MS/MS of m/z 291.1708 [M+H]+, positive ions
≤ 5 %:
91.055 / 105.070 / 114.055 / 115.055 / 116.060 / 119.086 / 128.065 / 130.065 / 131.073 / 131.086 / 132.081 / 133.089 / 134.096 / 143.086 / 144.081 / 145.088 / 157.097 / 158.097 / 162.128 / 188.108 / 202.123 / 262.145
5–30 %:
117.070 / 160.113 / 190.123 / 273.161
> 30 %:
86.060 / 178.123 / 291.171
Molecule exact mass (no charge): 290.1630. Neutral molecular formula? C16H22N2O3. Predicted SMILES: Cc1ccccc1C1CN(C(=O)C2CNCCO2)CCO1. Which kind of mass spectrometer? Bruker timsTOF Pro 2. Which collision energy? 20/40/60 eV combined. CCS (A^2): 174.2.
